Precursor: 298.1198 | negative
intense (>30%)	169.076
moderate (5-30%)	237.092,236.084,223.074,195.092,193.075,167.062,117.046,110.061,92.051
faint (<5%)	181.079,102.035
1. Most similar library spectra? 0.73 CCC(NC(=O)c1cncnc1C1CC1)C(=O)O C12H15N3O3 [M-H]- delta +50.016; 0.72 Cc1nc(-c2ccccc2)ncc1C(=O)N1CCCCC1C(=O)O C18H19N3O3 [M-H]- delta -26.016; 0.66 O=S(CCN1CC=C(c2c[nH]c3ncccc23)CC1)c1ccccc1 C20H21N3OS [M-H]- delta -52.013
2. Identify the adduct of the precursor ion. [M-H]-
3. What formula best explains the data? C16H17N3O3
4. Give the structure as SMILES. Cc1nc(-c2ccccc2)ncc1C(=O)N(C)C(C)C(=O)O
5. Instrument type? Bruker timsTOF Pro 2
6. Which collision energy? 60 eV
7. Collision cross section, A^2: 177.1
